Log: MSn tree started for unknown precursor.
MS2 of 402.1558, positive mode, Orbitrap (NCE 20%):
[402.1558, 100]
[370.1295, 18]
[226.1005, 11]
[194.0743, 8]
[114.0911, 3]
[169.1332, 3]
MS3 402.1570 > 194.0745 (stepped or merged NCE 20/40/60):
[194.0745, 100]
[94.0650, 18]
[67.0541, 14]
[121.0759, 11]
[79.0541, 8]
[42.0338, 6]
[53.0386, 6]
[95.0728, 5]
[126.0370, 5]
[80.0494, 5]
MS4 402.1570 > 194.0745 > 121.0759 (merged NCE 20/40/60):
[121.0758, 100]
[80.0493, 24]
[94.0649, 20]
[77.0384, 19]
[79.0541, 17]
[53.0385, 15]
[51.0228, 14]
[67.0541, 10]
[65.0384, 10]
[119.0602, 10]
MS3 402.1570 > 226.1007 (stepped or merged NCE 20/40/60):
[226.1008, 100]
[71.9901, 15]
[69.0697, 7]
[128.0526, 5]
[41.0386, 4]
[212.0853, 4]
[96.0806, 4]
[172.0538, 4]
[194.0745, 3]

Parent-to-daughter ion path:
C17H23F3N5OS+ -(C8H11F3N2O)-> C9H12N3S+ -(C2H3NS)-> C7H9N2+
C17H23F3N5OS+ -(C7H7F3N2)-> C10H16N3OS+
{"adduct": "[M+H]+", "formula": "C17H22F3N5OS", "smiles": "C1CC(CN(C)c2cc(C(F)(F)F)ccn2)CCN1c1nc(COC)ns1"}
